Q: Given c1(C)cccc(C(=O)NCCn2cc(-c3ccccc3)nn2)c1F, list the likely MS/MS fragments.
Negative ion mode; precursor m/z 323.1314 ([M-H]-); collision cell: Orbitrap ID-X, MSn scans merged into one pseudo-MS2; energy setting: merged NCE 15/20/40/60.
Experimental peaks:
(144.0561, 1.00) C8H6N3-,(117.0454, 0.49),(275.1180, 0.26),(89.0393, 0.18) C7H5-,(41.0142, 0.09),(323.1297, 0.06) C18H16FN4O-,(116.0496, 0.04) C8H6N-,(273.1024, 0.03)
